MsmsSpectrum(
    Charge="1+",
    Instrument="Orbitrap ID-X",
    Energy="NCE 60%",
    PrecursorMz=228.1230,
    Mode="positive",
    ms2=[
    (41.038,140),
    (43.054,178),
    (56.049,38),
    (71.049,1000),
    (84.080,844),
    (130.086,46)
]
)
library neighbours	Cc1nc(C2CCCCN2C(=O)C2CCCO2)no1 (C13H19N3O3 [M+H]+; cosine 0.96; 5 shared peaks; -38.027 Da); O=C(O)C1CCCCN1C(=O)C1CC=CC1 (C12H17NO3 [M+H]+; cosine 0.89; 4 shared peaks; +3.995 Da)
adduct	[M+H]+
candidate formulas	C11H17NO4 (-0.2 ppm), C9H19F2NOS (+0.8 ppm), C6H18ClN5O2 (+3.6 ppm)
formula	C11H17NO4
diagnostic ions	84.080 = tetrahydropyridinium (piperidine type)
smiles	O=C(O)C1CCCCN1C(=O)C1CCCO1
name	1-(oxolane-2-carbonyl)piperidine-2-carboxylic acid
